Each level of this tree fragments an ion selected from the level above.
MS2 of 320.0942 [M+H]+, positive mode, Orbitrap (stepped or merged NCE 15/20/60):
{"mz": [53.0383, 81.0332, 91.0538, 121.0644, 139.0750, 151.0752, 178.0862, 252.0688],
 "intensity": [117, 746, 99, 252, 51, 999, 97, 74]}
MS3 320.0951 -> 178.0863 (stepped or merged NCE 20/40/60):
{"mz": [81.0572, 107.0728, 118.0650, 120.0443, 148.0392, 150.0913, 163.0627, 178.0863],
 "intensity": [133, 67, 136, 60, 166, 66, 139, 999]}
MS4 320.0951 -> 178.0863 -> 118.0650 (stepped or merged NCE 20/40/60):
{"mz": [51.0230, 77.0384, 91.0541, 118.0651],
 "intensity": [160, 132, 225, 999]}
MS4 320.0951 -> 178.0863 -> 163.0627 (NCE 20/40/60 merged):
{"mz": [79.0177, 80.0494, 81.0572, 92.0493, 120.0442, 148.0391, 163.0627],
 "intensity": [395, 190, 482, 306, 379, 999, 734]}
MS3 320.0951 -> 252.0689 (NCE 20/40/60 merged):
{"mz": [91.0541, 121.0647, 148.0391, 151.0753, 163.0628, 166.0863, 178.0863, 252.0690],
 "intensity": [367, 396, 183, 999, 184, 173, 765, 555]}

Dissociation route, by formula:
C16H18NO4S+ -(C6H6O2S)-> C10H12NO2+ -(C2H4O2)-> C8H8N+
C16H18NO4S+ -(C6H6O2S)-> C10H12NO2+ -(CH3)-> C9H9NO2+
C16H18NO4S+ -(C4H4O)-> C12H14NO3S+
Which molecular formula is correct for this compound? C16H17NO4S. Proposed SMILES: COc1ccc(OC)c(C2SCC(=O)N2Cc2ccco2)c1. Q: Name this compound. 2-(2,5-dimethoxyphenyl)-3-(2-furylmethyl)-1,3-thiazolidin-4-one.
